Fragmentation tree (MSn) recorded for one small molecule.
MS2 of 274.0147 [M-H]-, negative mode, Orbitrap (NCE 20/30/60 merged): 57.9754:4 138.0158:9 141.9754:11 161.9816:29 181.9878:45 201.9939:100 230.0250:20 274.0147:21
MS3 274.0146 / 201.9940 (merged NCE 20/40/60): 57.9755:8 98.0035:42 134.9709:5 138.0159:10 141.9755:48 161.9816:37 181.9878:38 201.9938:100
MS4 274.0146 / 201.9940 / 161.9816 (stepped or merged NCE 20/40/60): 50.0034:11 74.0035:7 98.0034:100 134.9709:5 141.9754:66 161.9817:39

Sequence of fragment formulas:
C11H7F3NO2S-, minus C3H4O2 gives C8H3F3NS-, minus F2H2 gives C8HFNS-
1. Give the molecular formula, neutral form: C11H8F3NO2S
2. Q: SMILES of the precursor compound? O=C(O)CCc1nc2cc(C(F)(F)F)ccc2s1
